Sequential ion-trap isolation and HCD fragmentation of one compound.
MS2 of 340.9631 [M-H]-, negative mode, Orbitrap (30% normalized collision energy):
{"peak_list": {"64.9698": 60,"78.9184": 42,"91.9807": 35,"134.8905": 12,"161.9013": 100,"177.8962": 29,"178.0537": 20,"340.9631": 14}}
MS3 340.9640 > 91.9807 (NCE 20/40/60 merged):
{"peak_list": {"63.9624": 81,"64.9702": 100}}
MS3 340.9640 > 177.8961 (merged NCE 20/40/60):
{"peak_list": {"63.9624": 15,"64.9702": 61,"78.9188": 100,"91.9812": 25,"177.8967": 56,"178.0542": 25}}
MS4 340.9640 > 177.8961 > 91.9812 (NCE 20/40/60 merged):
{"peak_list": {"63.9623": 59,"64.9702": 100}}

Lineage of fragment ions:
C9H14BrN2O3S2- -(C8H12BrNOS)-> CH2NO2S-
Suggest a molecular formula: C9H15BrN2O3S2
Identify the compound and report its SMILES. CC(C)CC(O)CNS(=O)(=O)c1sncc1Br
